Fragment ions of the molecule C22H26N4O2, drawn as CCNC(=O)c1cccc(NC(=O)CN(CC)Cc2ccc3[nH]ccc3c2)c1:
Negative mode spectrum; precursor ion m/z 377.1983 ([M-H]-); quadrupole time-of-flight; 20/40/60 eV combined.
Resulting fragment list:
Dominant: 248.1406	163.0880
Intermediate: 377.1979	92.0512
Minor: 177.1036
